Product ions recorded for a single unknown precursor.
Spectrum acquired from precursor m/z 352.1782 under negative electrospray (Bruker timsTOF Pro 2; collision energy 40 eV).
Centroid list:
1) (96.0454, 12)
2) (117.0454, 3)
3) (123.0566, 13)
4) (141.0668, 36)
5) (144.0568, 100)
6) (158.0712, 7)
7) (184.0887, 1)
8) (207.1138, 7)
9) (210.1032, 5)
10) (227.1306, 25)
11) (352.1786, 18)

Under [M-H]-, neutral M equals 352.1782 + 1.0073 = 353.1855 Da.
33 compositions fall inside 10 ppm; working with C19H23N5O2 (+0.9 ppm; RDBE 11).
Subformula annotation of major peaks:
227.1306 C13H15N4-, loss of C6H7NO2
207.1138 C11H15N2O2-, loss of C8H7N3
158.0712 C9H8N3-, loss of C10H14N2O2
144.0568 C8H6N3-, loss of C11H16N2O2
141.0668 C6H9N2O2-, loss of C13H13N3
123.0566 C6H7N2O-, loss of C13H15N3O
96.0454 C5H6NO-, loss of C14H16N4O
Here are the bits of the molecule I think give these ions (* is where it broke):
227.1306 *NC1CCCN(c2cnc3ccccc3n2)C1
207.1138 *CCCC(C*)NC(=O)C1CCCC(=O)N1
144.0568 *N(*)c1cnc2ccccc2n1
141.0668 *NC(=O)C1CCCC(=O)N1
Solution: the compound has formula C19H23N5O2 and SMILES O=C1CCCC(C(=O)NC2CCCN(c3cnc4ccccc4n3)C2)N1.
